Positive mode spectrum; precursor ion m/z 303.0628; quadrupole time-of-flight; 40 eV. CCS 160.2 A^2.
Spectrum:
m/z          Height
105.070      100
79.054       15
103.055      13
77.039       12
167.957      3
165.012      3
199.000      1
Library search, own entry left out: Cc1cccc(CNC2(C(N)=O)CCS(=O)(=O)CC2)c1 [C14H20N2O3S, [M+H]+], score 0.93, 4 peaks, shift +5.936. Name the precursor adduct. [M+H]+. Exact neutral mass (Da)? 302.0548. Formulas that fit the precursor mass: C12H15FN2O2S2 (-1.2 ppm), C15H14N2OS2 (+2.5 ppm), C9H16FO8P (-3.8 ppm), C9H16F2N2O3S2 (-5.0 ppm), C9H11ClN6O4 (+8.3 ppm); 67 CHNOPSFCl formulas within 10 ppm. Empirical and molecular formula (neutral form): C15H14N2OS2. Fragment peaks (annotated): 105.070 C8H9+; 103.055 C8H7+; 79.054 C6H7+; 77.039 C6H5+. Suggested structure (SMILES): Cn1c(SCCc2ccccc2)nc2ccsc2c1=O.
